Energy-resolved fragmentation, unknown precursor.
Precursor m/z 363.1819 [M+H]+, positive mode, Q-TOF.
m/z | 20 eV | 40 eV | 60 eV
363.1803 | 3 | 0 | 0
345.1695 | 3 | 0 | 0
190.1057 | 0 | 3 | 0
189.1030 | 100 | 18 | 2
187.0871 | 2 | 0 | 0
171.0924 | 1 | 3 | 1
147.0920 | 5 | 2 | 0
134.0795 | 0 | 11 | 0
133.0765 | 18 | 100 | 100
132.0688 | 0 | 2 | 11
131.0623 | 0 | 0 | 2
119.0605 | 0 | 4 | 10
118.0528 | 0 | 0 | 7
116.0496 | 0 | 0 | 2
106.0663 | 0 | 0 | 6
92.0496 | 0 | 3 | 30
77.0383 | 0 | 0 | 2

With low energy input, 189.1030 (C11H13N2O+) is the prominent product ion; with high energy input, 133.0765 (C8H9N2+) is.
Molecular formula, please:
C21H22N4O2
Structure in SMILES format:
CC1CN(Cc2nc(CCc3ccccc3)no2)c2ccccc2NC1=O
